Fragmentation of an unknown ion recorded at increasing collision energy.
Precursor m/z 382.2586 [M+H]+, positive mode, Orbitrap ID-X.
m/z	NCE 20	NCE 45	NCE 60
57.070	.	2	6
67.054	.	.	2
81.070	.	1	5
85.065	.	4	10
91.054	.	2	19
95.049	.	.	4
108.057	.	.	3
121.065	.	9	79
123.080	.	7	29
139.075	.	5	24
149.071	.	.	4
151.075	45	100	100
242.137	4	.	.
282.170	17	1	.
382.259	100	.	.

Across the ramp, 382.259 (C21H36NO5+) is the base peak at the low end and 151.075 (C9H11O2+) at the high end.
For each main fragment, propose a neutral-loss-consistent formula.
282.170 C15H24NO4+; 151.075 C9H11O2+; 139.075 C8H11O2+; 123.080 C8H11O+; 121.065 C8H9O+; 91.054 C7H7+; 85.065 C5H9O+
What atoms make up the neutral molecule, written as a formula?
C21H35NO5
What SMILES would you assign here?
COc1ccc(OC)c(COCC(O)CN2C(C)(C)CC(O)CC2(C)C)c1
